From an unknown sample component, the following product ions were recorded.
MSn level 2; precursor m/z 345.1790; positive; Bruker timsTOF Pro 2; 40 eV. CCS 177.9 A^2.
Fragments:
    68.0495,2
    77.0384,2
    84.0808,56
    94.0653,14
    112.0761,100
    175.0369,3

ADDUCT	[M+H]+
FORMULA	C17H23F3N2O2
SMILES	CCC(CNC(=O)C1CCNCC1)Oc1cccc(C(F)(F)F)c1
